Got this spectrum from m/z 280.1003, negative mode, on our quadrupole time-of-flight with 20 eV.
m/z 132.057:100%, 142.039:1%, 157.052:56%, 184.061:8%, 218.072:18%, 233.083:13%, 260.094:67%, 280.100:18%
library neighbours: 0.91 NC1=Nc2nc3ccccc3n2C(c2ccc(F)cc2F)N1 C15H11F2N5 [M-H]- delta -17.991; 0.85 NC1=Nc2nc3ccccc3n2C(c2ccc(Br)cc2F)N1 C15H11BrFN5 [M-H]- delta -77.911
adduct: [M-H]-
neutral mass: 281.1077
candidate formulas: C15H12FN5 (-0.3 ppm), C9H20ClN5OS (-0.5 ppm), C7H19N7OS2 (-6.0 ppm), C14H17ClFN3 (-6.9 ppm); 23 CHNOPSFCl formulas within 10 ppm
formula: C15H12FN5
smiles: NC1=Nc2nc3ccccc3n2C(c2ccccc2F)N1
